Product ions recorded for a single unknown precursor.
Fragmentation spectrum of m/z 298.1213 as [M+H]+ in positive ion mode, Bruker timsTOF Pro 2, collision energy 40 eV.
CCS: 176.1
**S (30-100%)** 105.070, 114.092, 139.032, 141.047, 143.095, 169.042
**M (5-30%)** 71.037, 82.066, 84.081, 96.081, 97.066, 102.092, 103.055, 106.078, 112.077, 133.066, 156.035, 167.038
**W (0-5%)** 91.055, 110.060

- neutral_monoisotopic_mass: 297.1132
- What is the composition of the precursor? C15H21ClNO3+
- Write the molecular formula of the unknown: C15H20ClNO3
- In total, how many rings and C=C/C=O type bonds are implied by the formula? 6
- Functional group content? amide; alcohol; benzene ring; aryl chloride
- Annotated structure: Cc1cc(OCC(=O)N2CC(C)(CO)C2)cc(C)c1Cl
